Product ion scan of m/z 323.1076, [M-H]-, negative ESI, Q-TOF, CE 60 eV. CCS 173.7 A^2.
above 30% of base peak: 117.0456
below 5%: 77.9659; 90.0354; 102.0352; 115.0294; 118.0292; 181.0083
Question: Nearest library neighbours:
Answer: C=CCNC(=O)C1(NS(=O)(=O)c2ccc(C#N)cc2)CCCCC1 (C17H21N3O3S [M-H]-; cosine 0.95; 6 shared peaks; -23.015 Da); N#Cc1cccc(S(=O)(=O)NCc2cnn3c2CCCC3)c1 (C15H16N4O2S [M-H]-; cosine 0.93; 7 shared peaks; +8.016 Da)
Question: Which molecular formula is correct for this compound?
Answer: C15H20N2O4S
Question: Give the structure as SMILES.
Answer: CC(C)(C)CC(CC(=O)O)NS(=O)(=O)c1ccc(C#N)cc1
